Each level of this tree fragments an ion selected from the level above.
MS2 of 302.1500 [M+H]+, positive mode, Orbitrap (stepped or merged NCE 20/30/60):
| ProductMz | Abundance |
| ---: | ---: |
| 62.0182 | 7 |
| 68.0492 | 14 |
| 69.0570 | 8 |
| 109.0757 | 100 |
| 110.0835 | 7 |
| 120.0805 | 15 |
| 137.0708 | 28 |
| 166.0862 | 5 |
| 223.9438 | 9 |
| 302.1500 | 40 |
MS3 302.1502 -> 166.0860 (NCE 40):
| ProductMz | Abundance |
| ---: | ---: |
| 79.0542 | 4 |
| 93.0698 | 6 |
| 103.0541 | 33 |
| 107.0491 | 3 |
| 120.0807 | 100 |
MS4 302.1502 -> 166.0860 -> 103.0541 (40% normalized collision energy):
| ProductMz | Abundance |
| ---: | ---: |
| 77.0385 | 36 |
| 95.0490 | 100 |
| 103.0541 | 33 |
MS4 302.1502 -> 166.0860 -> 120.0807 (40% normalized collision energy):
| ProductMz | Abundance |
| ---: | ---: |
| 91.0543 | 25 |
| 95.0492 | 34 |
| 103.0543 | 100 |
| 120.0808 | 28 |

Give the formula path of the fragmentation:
C16H20N3O3+ -(C7H8N2O)-> C9H12NO2+ -(CH5NO2)-> C8H7+
C16H20N3O3+ -(C7H8N2O)-> C9H12NO2+ -(CH2O2)-> C8H10N+
{"formula": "C16H19N3O3", "smiles": "Cc1n[nH]c(C)c1CC(=O)NC(Cc1ccccc1)C(=O)O"}
